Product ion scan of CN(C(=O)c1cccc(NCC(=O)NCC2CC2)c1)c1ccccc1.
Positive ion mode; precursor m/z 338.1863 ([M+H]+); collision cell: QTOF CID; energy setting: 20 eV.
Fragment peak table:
m/z=231.1135; intensity=100 / m/z=239.1186; intensity=57 / m/z=338.1859; intensity=12 / m/z=284.1399; intensity=7 / m/z=148.0766; intensity=4
Ion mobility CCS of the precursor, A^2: 184.8
